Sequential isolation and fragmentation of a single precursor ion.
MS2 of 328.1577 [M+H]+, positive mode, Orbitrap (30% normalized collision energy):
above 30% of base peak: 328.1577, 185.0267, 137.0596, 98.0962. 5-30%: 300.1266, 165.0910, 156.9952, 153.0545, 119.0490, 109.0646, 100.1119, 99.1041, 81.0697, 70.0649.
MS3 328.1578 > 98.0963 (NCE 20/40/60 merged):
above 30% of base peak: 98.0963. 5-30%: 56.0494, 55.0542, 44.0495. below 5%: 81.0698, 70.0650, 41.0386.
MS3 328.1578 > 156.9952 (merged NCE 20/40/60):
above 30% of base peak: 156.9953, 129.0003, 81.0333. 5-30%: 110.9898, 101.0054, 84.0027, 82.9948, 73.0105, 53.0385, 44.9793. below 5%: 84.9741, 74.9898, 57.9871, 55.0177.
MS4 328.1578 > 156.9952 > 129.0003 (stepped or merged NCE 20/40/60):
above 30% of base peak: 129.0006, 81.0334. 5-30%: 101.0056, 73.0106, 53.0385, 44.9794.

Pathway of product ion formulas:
C16H26NO4S+ -(C10H14O4S)-> C6H12N+
1. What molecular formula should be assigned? C16H25NO4S
2. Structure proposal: CCOc1ccc(OCC)c(S(=O)(=O)N2CCCCCC2)c1
